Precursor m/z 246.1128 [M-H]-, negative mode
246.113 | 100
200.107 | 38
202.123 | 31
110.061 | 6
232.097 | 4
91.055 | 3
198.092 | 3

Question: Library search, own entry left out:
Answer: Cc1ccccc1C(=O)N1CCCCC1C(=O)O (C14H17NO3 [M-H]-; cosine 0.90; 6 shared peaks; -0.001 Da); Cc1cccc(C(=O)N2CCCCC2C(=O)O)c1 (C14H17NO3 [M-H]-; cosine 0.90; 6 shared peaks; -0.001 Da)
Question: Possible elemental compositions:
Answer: C9H18ClN5O (+0.4 ppm), C9H17F4NO2 (+2.2 ppm), C12H19F2NS (-2.2 ppm), C14H17NO3 (-3.1 ppm); 6 CHNOPSFCl formulas within 5 ppm
Question: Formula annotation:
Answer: C14H17NO3
Question: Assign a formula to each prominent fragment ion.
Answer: 202.123 C13H16NO-; 200.107 C13H14NO-; 110.061 C6H8NO-
Question: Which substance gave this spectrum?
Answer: 1-(4-METHYLBENZOYL)PIPERIDINE-2-CARBOXYLIC ACID
Question: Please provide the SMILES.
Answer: Cc1ccc(C(=O)N2CCCCC2C(=O)O)cc1
Question: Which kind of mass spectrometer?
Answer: Orbitrap ID-X
Question: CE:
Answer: NCE 20
